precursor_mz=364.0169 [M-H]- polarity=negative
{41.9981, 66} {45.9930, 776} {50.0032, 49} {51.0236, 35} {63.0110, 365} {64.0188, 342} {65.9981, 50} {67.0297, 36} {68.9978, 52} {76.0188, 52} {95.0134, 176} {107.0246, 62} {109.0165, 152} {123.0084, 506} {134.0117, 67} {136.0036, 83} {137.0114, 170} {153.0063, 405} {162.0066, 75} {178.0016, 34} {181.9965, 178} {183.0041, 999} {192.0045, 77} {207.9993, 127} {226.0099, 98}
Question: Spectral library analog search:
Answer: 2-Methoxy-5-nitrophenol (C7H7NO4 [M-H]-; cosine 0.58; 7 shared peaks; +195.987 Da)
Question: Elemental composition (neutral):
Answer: C12H7N5O9
Question: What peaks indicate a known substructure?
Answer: 41.9981 = cyanate
Question: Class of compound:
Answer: Nitrophenols
Question: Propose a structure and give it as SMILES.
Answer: O=C(NN=Cc1ccc([N+](=O)[O-])o1)c1cc([N+](=O)[O-])cc([N+](=O)[O-])c1O
Question: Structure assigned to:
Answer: Nifursol
Question: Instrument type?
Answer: Orbitrap ID-X
Question: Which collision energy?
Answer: NCE 60
